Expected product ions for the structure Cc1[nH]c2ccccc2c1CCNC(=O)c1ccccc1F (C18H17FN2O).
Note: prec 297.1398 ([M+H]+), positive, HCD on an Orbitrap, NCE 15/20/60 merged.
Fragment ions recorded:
158.097[1000]
143.073[330]
297.141[56]
123.024[34]
